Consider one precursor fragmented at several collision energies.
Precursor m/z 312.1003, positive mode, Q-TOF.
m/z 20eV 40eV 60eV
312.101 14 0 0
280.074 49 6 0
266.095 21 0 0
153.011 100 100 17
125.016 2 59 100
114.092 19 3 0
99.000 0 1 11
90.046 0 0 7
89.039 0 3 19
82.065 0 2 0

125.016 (C7H6Cl+) becomes the base peak at high energy, while 153.011 (C8H6ClO+) holds that role at low energy.
Adduct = [M+H]+
Fragments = 280.074 C14H15ClNO3+, 266.095 C14H17ClNO2+, 153.011 C8H6ClO+, 125.016 C7H6Cl+, 114.092 C6H12NO+, 89.039 C7H5+
Formula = C15H18ClNO4
Smiles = COCC1(C(=O)O)CCCN1C(=O)c1cccc(Cl)c1C
Name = 1-(3-chloro-2-methylbenzoyl)-2-(methoxymethyl)pyrrolidine-2-carboxylic acid
